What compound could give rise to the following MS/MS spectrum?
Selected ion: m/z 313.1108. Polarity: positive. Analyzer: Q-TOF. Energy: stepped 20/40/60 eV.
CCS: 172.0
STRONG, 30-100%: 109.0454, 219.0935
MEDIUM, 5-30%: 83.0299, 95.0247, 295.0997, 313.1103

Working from [M+H]+: M = 313.1108 - 1.0073 = 312.1035 Da.
Elemental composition C16H13FN4O2 (+4.1 ppm, RDBE 12), picked from 51 formulas within 10 ppm.
Identify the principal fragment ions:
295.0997 C16H12FN4O+, loss of water (H2O)
219.0935 C12H12FN2O+, loss of C4H2N2O
109.0454 C7H6F+, loss of C9H8N4O2; fluorobenzyl
Possible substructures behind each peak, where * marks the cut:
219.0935 *Nc1cccn(Cc2ccc(F)cc2)c1=O
109.0454 *Cc1ccc(F)cc1
In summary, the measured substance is O=C(Nc1cccn(Cc2ccc(F)cc2)c1=O)c1cnc[nH]1, of composition C16H13FN4O2.
